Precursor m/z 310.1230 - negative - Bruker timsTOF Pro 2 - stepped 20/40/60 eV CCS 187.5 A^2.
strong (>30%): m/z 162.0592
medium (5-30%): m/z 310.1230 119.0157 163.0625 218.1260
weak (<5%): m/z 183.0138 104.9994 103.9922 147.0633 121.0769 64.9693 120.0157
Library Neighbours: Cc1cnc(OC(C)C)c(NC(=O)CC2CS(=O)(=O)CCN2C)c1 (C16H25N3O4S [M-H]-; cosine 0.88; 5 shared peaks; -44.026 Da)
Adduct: [M-H]-
Formula: C14H21N3O3S
Fragments: 162.0592 C6H12NO2S-; 121.0769 C7H9N2-; 119.0157 C4H7O2S-; 64.9693 HO2S-
Smiles: Cc1nc(C)ccc1NC(=O)CC1CS(=O)(=O)CCN1C
